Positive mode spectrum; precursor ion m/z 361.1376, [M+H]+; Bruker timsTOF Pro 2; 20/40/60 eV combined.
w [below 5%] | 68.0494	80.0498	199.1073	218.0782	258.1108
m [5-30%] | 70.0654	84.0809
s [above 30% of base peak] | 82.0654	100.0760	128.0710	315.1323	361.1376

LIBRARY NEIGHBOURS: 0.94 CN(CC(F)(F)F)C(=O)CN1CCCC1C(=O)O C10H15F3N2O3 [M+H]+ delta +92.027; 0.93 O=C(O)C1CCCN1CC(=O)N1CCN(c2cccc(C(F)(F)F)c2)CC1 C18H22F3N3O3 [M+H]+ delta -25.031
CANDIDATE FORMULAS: C16H19F3N2O4 (+1.8 ppm), C13H24Cl2F2N4O (+2.2 ppm), C15H30Cl2O3S (+2.9 ppm); 97 CHNOPSFCl formulas within 10 ppm
FORMULA: C16H19F3N2O4
NEUTRAL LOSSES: CH2O2 (formic acid (or H2O + CO)) to 315.1323
DIAGNOSTIC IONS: 70.0654 = pyrrolinium (proline/pyrrolidine immonium)
RDBE: 7
SMILES: O=C(CN1CCCC1C(=O)O)NCCOc1ccc(C(F)(F)F)cc1
